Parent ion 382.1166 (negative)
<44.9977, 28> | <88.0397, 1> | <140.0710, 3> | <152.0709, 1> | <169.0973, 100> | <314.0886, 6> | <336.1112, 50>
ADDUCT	[M+HCOO]-
CANDIDATE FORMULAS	C11H21Cl2N7O (-0.2 ppm), C16H20ClN3O3 (-2.7 ppm), C10H23F3N3O2PS (-5.0 ppm); 29 CHNOPSFCl formulas within 5 ppm
FORMULA	C16H20ClN3O3
FRAGMENTS	336.1112 C16H19ClN3O3-; 169.0973 C8H13N2O2-; 140.0710 C7H10NO2-
SMILES	CC1OC2(CCN(C(=O)NCc3ccccc3Cl)CC2)NC1=O
NAME	N-[(2-chlorophenyl)methyl]-2-methyl-3-oxo-1-oxa-4,8-diazaspiro[4.5]decane-8-carboxamide
INSTRUMENT	Orbitrap ID-X
COLLISION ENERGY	NCE 20%
